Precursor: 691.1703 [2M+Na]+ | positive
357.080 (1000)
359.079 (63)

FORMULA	C17H19ClN2OS
INSTRUMENT	Bruker timsTOF Pro 2
COLLISION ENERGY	20 eV
CCS	260.4
